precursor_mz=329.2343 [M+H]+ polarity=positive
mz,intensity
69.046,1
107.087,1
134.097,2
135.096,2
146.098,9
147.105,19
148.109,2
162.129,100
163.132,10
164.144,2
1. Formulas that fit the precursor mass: C19H28N4O (+2.2 ppm), C9H26F2N10O (+3.4 ppm), C18H33ClN2O (-3.4 ppm), C19H36S2 (+3.6 ppm), C16H32N4OS (-8.1 ppm); 13 CHNOPSFCl formulas within 10 ppm
2. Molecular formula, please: C19H28N4O
3. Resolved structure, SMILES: CCc1nc(C(C)C)ccc1CN1CC(OC)CC1c1ncc[nH]1
4. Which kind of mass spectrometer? Bruker timsTOF Pro 2
5. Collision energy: 40 eV
6. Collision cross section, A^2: 177.9
